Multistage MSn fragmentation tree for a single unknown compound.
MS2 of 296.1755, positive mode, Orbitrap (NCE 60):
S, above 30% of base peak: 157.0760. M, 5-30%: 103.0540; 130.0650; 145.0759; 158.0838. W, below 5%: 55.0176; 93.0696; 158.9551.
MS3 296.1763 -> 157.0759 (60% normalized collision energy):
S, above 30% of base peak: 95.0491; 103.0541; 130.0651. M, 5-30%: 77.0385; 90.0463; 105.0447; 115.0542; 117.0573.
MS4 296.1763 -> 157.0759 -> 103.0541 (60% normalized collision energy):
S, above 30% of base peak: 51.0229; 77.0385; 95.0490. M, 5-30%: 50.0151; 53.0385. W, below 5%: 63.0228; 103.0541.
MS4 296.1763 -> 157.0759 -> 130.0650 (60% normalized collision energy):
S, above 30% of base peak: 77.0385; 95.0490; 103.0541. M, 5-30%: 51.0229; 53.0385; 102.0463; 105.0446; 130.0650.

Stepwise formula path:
C18H22N3O+ -(C8H13NO)-> C10H9N2+ -(C2H2N2)-> C8H7+
C18H22N3O+ -(C8H13NO)-> C10H9N2+ -(CHN)-> C9H8N+
1. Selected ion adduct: [M+H]+
2. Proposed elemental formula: C18H21N3O
3. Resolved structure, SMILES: O=C(NCc1ccc(-c2cnc[nH]2)cc1)C1CC12CCCC2
4. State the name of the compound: N-{[4-(1H-imidazol-4-yl)phenyl]methyl}spiro[2.4]heptane-1-carboxamide
